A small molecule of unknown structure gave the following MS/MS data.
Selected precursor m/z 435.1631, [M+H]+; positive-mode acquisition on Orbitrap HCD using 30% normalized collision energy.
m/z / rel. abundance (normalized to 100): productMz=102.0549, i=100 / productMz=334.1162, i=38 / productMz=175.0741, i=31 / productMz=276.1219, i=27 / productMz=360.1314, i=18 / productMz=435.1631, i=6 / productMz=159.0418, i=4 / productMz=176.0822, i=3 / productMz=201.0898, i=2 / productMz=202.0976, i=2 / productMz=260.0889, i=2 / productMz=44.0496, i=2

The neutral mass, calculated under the [M+H]+ assumption, is 435.1631 - 1.0073 = 434.1558 Da.
Formula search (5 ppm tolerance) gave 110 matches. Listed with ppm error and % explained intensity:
C19H26N6O2S2 -0.1 ppm, 100%
C15H22F3N8O2P +0.6 ppm, 100%
C19H18N10O3 -1.2 ppm, 100%
C21H21F3N4O3 -1.7 ppm, 100%
Fragment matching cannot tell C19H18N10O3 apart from C21H21F3N4O3; the correct formula is C21H21F3N4O3 (-1.7 ppm, RDBE 12).
Main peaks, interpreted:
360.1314 C19H17F3N3O+, loss of C2H5NO2
334.1162 C17H15F3N3O+, loss of C4H7NO2
175.0741 C9H9N3O+, loss of C12H13F3NO2
159.0418 C8H6F3+, loss of C13H16N4O3
102.0549 C4H8NO2+, loss of C17H14F3N3O
Best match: Cc1nc2ccc(NCc3cccc(C(F)(F)F)c3)cc2n(CCNC(=O)CO)c1=O [C21H21F3N4O3]
